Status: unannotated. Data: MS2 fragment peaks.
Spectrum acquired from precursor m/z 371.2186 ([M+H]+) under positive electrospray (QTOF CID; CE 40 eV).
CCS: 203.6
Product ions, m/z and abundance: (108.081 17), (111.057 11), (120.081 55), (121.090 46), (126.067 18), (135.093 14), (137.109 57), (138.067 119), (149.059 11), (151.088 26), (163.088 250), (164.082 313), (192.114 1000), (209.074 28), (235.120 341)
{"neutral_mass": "370.2117", "fragments": "235.120 C11H15N4O2+; 192.114 C10H14N3O+; 164.082 C8H10N3O+; 163.088 C9H11N2O+; 138.067 C6H8N3O+", "formula": "C19H26N6O2", "name": "3-[(2,6-dimethylpyridin-4-yl)methyl]-1-[1-(4-methyl-3-oxo-3,4-dihydropyrazin-2-yl)piperidin-3-yl]urea", "smiles": "Cc1cc(CNC(=O)NC2CCCN(c3nccn(C)c3=O)C2)cc(C)n1"}
